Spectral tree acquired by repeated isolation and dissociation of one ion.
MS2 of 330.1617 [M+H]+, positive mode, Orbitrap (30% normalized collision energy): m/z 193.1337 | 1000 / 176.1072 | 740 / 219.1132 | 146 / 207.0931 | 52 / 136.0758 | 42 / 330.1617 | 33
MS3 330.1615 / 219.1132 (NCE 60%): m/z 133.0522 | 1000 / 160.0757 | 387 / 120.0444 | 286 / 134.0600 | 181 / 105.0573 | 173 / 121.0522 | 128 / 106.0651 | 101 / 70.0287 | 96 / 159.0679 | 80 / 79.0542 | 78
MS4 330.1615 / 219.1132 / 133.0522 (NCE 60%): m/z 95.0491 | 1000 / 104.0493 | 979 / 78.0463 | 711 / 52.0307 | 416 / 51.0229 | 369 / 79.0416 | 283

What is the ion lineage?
C18H21FN3O2+, minus C6H6FN gives C12H15N2O2+, minus C4H8NO gives C8H7NO+
FORMULA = C18H20FN3O2
SMILES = Fc1cccc(NC(=O)NC2CCN(c3ccccc3OC)C2)c1
